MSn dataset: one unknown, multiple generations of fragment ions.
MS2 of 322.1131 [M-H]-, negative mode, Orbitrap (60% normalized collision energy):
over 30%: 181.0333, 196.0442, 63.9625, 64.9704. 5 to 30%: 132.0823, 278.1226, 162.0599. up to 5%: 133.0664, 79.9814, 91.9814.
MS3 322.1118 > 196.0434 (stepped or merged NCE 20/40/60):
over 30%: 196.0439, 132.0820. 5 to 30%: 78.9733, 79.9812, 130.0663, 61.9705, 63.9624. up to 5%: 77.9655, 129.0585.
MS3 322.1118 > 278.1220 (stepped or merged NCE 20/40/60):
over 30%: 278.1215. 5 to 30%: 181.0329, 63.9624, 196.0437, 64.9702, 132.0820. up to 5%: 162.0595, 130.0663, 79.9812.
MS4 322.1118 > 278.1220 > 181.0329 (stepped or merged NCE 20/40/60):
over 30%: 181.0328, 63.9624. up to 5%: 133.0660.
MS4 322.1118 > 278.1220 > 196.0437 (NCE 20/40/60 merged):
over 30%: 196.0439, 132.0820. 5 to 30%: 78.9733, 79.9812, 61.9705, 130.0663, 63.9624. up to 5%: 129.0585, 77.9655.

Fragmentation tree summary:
C16H20NO4S- -(C7H10O2)-> C9H10NO2S-
C16H20NO4S- -(CO2)-> C15H20NO2S- -(C6H11N)-> C9H9O2S-
C16H20NO4S- -(CO2)-> C15H20NO2S- -(C6H10)-> C9H10NO2S-
Formula	C16H21NO4S
Smiles	C1CCc2cc(S(=O)(=O)N3CCCCC3CC(=O)O)ccc21
